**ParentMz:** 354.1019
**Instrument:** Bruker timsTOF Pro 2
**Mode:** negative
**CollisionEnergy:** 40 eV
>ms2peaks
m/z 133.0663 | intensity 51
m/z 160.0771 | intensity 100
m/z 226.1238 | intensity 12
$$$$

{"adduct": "[M+HCOO]-", "candidate_formulas": "C15H19NO4S (+0.7 ppm), C8H16F5N5S (-3.1 ppm), C10H19F4NO3S (+4.9 ppm), C12H18ClF2N3O2 (-6.0 ppm); 42 CHNOPSFCl formulas within 10 ppm", "formula": "C15H19NO4S", "smiles": "O=S1(=O)CCC(O)(CNCc2cc3ccccc3o2)CC1"}
